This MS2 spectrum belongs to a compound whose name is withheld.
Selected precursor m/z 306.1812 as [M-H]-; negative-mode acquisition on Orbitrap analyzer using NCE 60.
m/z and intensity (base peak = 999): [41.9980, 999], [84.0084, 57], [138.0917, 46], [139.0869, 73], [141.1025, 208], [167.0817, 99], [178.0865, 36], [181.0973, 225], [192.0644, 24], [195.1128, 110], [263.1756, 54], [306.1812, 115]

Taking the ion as [M-H]-, the neutral mass is 306.1812 + 1.0073 = 307.1885 Da.
Only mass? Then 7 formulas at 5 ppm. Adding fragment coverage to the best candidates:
C10H26N7O2P -0.3 ppm, 95%
C11H26ClN7O -0.8 ppm, 83%
C9H22FN9O2 +1.4 ppm, 97%
C16H25N3O3 -3.6 ppm, 99%
C14H24F3N3O +4.3 ppm, 69%
Looks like C16H25N3O3 is the answer: fragments fit, -3.6 ppm, RDBE 6.
Working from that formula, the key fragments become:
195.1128 C10H15N2O2-, loss of C6H9NO
181.0973 C9H13N2O2-, loss of C7H11NO
167.0817 C8H11N2O2-, loss of C8H13NO
141.1025 C7H13N2O-, loss of C9H11NO2
139.0869 C7H11N2O-, loss of C9H13NO2
84.0084 C3H2NO2-, loss of C13H22N2O
41.9980 CNO-, loss of C15H24N2O2; cyanate
Putative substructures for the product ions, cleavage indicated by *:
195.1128 *CN1C(=O)NC2(CCCCC2C)C1=O
181.0973 *N1C(=O)NC2(CCCCC2C)C1=O
141.1025 *N(*)CC(=O)NC1CCCC1
139.0869 *N(*)CC(=O)NC1CCCC1
Annotated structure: N-cyclopentyl-2-(6-methyl-2,4-dioxo-1,3-diazaspiro(4.5)decan-3-yl)acetamide (C16H25N3O3), CC1CCCCC12NC(=O)N(CC(=O)NC1CCCC1)C2=O
Likely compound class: Carboxylic acids and derivatives / Amino acids, peptides, and analogues
